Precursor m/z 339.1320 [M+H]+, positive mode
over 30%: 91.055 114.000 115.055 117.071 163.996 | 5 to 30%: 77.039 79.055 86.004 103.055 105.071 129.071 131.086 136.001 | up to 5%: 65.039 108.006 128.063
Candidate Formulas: C13H23ClN2O6 (+0.8 ppm), C17H17F3N2O2 (+1.5 ppm), C19H18N2O4 (-5.7 ppm), C17H23ClN2OS (+8.2 ppm), C20H14N6 (-9.7 ppm); 71 CHNOPSFCl formulas within 10 ppm
Formula: C17H17F3N2O2
Fragments: 163.996 C5HF3NO2+; 136.001 C4HF3NO+; 131.086 C10H11+; 79.055 C6H7+; 77.039 C6H5+
Smiles: O=C(c1ncoc1C(F)(F)F)N1CCCC(c2ccccc2)CC1
Instrument: Bruker timsTOF Pro 2
Collision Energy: 60 eV
Ccs: 170.4
